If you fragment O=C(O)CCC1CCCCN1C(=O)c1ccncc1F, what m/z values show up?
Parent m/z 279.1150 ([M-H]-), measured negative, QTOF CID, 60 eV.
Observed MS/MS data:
96.026(1000)  76.020(763)
